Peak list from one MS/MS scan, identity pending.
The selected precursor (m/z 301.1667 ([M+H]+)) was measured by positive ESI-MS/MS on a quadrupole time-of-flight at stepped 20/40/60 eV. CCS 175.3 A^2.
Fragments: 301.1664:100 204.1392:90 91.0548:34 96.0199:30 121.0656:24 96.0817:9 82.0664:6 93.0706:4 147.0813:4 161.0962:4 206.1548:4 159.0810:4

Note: [M+H]+ assumed; M = 301.1667 - 1.0073 = 300.1594 Da.
For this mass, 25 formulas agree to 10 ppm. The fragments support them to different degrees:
C16H20N4O2 +2.7 ppm, 100%
C11H21ClN8 +5.5 ppm, 100%
C9H17FN10O +7.8 ppm, 100%
C11H18F2N8 -9.4 ppm, 100%
C16H20N4O2 and C11H21ClN8 explain the fragments about equally well. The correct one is C16H20N4O2 (+2.7 ppm, RDBE 9).
Sub-formulas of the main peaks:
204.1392 C13H18NO+, loss of C3H3N3O
161.0962 C11H13O+, loss of C5H8N4O
147.0813 C10H11O+, loss of C6H10N4O
121.0656 C8H9O+, loss of C8H12N4O
96.0817 C6H10N+, loss of C10H11N3O2
96.0199 C3H2N3O+, loss of C13H19NO
93.0706 C7H9+, loss of C9H12N4O2
91.0548 C7H7+, loss of C9H14N4O2; benzyl/tropylium
82.0664 C5H8N+, loss of C11H13N3O2
Substructures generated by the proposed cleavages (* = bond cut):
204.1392 *N1CCC(Cc2ccccc2OC)CC1
121.0656 *Cc1ccccc1OC
96.0817 *CC1CCN(*)CC1
96.0199 *C(=O)c1c[nH]nn1
Best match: 4-[(2-methoxyphenyl)methyl]-1-(1H-1,2,3-triazole-4-carbonyl)piperidine (C16H20N4O2), SMILES COc1ccccc1CC1CCN(C(=O)c2c[nH]nn2)CC1
